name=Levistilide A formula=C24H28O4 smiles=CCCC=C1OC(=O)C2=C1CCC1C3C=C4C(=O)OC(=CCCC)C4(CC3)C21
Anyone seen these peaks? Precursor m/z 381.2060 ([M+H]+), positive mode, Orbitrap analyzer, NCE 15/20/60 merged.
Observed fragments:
big peaks | 191.107
mid-size peaks | 135.044; 149.060; 79.054; 57.070; 91.054
small peaks | 145.101; 105.070; 173.096; 107.049; 117.070; 85.065
